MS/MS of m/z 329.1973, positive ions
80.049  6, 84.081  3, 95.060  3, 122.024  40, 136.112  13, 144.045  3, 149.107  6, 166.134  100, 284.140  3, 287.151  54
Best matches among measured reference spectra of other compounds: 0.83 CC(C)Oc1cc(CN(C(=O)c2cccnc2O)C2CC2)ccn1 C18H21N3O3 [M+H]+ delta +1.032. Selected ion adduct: [M+H]+. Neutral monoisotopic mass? 328.1899. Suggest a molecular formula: C18H24N4O2. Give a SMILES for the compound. CC(C)Oc1ccc(C(=O)N2CCCC(c3cnn(C)c3)C2)cn1. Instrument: Orbitrap ID-X. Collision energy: NCE 30.
